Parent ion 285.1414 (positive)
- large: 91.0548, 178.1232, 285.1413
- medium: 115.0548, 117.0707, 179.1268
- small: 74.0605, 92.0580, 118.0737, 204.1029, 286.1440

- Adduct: [M+H]+
- Monoisotopic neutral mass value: 284.1336
- Elemental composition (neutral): C14H18F2N2O2
- Which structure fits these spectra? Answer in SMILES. O=C(NCC(F)F)N1CCOC(Cc2ccccc2)C1
- Which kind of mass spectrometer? Bruker timsTOF Pro 2
- Collision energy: 20/40/60 eV combined
- CCS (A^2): 159.4
